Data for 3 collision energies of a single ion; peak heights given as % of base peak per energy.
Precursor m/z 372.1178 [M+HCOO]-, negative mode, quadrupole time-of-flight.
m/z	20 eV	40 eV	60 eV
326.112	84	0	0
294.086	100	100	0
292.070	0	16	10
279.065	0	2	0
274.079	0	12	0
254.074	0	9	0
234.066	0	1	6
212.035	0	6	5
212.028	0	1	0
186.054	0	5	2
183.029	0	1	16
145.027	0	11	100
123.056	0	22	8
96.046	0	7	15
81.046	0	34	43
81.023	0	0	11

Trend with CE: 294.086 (C14H11F3N3O-) dominant early, 145.027 (C7H4F3-) dominant late.
{"fragments": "326.112 C15H15F3N3O2-; 294.086 C14H11F3N3O-; 292.070 C14H9F3N3O-; 274.079 C14H10F2N3O-; 145.027 C7H4F3-; 123.056 C6H7N2O-; 81.046 C4H5N2-", "formula": "C15H16F3N3O2", "smiles": "COCC(NC(=O)c1cnn(C)c1)c1cccc(C(F)(F)F)c1", "name": "N-{2-methoxy-1-[3-(trifluoromethyl)phenyl]ethyl}-1-methyl-1H-pyrazole-4-carboxamide"}
